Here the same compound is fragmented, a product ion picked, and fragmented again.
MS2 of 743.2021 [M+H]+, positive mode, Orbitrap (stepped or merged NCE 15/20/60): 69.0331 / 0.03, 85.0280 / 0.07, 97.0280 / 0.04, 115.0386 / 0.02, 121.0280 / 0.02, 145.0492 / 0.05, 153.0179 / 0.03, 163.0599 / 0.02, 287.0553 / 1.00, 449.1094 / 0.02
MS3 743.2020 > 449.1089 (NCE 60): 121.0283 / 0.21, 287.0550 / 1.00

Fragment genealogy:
C32H39O20+ -(C11H18O9)-> C21H21O11+
Question: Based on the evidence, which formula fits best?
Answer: C32H38O20
Question: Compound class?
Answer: Flavonoid glycosides
Question: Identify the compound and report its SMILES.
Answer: O=c1c(OC2OC(CO)C(O)C(OC3OC(CO)C(O)C(O)C3OC3OCC(O)C(O)C3O)C2O)c(-c2ccc(O)cc2)oc2cc(O)cc(O)c12
